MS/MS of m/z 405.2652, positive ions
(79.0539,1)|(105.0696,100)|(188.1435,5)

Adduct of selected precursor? [M+H]+. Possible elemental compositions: C17H34ClFN8 (+0.1 ppm), C25H32N4O (+0.8 ppm), C22H41FOS2 (-0.9 ppm), C14H35ClF2N8O (-2.8 ppm), C23H37N2O2P (-3.3 ppm); 23 CHNOPSFCl formulas within 5 ppm. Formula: C25H32N4O. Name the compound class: Benzylpiperidines. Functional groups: tertiary amine, benzene ring, piperidine, imidazole. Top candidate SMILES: Cc1ccccc1CN1CCC(N2CCC(n3c(=O)[nH]c4ccccc43)CC2)CC1. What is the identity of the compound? TBPB. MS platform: Orbitrap ID-X. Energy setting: NCE 60%.
